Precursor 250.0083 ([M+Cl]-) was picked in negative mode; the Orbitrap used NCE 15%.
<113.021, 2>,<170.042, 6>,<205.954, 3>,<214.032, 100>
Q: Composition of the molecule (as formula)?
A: C9H7F2NO3
Q: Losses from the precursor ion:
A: ClH (hydrogen chloride) to 214.032
Q: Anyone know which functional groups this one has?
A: carboxylic acid; amide; benzene ring; aryl fluoride
Q: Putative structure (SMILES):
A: O=C(O)CNC(=O)c1ccc(F)c(F)c1
